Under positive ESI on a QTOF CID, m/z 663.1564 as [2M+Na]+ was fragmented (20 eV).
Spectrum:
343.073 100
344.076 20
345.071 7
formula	C15H16N2O4S
rdbe	9
